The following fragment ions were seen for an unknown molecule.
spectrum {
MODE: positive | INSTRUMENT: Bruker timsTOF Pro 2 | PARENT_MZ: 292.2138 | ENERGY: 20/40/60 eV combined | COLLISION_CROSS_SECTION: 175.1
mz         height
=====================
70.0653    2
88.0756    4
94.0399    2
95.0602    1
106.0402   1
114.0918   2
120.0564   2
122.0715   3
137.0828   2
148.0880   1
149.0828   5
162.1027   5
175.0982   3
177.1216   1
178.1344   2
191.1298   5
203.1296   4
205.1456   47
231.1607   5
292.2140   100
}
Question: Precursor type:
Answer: [M+H]+
Question: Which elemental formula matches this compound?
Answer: C15H25N5O
Question: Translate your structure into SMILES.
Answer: OCCN1CCN(c2ccnc(N3CCCCC3)n2)CC1
